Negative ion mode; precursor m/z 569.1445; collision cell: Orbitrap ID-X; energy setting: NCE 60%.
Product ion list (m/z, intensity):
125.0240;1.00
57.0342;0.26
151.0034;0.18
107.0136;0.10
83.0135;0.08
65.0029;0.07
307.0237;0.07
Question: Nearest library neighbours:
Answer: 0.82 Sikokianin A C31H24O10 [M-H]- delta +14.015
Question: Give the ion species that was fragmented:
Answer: [M-H]-
Question: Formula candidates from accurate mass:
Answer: C17H31Cl2F3N8O4S (-0.1 ppm), C32H26O10 (-1.4 ppm), C36H26O5S (+2.9 ppm), C26H22N10O4S (-5.0 ppm); 381 CHNOPSFCl formulas within 5 ppm
Question: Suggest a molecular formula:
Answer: C32H26O10
Question: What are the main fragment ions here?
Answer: 151.0034 C7H3O4-, 125.0240 C6H5O3-, 57.0342 C3H5O-
Question: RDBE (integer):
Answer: 20
Question: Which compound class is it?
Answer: Biflavonoids and polyflavonoids
Question: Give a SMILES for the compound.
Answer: COc1ccc(C2Oc3cc(O)cc(O)c3C(=O)C2C2C(=O)c3c(O)cc(O)cc3OC2c2ccc(OC)cc2)cc1
Question: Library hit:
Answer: (-)-CHAMAEJASMENIN B
Question: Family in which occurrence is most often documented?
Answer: Thymelaeaceae
